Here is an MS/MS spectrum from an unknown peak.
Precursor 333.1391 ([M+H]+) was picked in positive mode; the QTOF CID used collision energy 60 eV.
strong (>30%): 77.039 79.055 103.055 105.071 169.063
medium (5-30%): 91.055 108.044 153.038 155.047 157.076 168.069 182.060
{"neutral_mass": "332.1307", "precursor_ion": "C16H21N4O2S+", "fragments": "153.038 C8H9OS+, 105.071 C8H9+, 103.055 C8H7+, 79.055 C6H7+, 77.039 C6H5+", "diagnostic_ions": "91.055 = benzyl/tropylium; 77.039 = phenyl", "formula": "C16H20N4O2S", "rdbe": "9", "groups": "aniline nitrogen; nitrile; sulfonamide; benzene ring; pyrazole", "name": "N-(1-tert-butyl-4-cyano-1H-pyrazol-3-yl)-4-ethylbenzene-1-sulfonamide", "smiles": "CCc1ccc(S(=O)(=O)Nc2nn(C(C)(C)C)cc2C#N)cc1"}
